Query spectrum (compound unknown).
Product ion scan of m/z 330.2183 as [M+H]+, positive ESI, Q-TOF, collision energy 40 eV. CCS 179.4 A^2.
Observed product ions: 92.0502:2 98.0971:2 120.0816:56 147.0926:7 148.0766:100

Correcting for [M+H]+, the parent compound comes out at 330.2183 - 1.0073 = 329.2110 Da.
Mass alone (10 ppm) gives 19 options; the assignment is C19H27N3O2, error +2.1 ppm, RDBE 8.
Reading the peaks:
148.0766 C9H10NO+, loss of C10H18N2O
147.0926 C9H11N2+, loss of C10H17NO2
120.0816 C8H10N+, loss of C11H18N2O2
Observed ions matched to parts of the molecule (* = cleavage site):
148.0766 *C(=O)CCCc1ccccn1
120.0816 *CCCc1ccccn1
The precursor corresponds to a C19H27N3O2 species with structure C=CCNC(=O)C1(NC(=O)CCCc2ccccn2)CCCCC1.
